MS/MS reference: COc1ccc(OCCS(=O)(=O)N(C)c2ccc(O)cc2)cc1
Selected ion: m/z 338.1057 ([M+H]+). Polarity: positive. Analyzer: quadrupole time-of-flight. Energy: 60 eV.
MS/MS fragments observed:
80.060 (10, C6H8+), 94.041 (32, C6H6O+), 94.067 (13), 108.044 (21, C6H6NO+), 110.062 (27), 111.078 (13, C7H11O+), 122.060 (100, C7H8NO+), 123.067 (34, C7H9NO+), 123.070 (12), 134.057 (19), 134.060 (10)
Collision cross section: 174.4
